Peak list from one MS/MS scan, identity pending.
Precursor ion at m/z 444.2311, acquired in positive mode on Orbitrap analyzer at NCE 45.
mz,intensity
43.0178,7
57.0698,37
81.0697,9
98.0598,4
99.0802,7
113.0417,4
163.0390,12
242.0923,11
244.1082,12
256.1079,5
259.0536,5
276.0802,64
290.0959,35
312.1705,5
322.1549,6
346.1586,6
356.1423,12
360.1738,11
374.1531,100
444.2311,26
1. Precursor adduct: [M+H]+
2. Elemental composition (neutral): C24H33N3O3S
3. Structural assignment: CCCCCn1c(SCC(=O)C(C)(C)C)nc2cc(C(=O)N3CCCC3)ccc2c1=O
